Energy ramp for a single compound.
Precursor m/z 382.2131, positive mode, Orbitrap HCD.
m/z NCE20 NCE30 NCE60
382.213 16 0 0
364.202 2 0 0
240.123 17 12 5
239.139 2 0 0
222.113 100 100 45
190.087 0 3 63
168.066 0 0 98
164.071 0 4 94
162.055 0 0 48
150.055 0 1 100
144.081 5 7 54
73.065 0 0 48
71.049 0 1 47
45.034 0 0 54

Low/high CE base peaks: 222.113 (C12H16NO3+) / 150.055 (C8H8NO2+).
PRECURSOR_TYPE:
[M+H]+
Formula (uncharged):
C22H27N3O3
Elucidated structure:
COCCCn1c(C)cc(C)c(C(=O)NCCc2c[nH]c3ccccc23)c1=O
